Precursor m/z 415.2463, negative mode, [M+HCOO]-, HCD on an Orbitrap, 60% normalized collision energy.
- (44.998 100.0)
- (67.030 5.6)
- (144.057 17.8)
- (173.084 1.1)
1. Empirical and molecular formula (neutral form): C20H30N6O
2. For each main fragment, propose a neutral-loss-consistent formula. 144.057 C8H6N3-; 67.030 C3H3N2-
3. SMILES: C1(C(CNC(=O)NCc2ccc(-n3ccnc3)nc2)N(C)C)CCCCC1
